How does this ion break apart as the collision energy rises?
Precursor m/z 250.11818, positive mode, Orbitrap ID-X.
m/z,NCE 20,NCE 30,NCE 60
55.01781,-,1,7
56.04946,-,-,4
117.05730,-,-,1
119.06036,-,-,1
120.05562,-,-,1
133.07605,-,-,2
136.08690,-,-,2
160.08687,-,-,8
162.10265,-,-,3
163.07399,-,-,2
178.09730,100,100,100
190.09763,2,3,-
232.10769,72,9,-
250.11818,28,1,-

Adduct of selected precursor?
[M+H]+
MS2 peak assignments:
232.10769 C12H14N3O2+; 178.09730 C9H12N3O+
Q: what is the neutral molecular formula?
C12H15N3O3
Translate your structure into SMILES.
c1c(C)c2c(C)n(C)nc2n(CCC(=O)O)c1=O
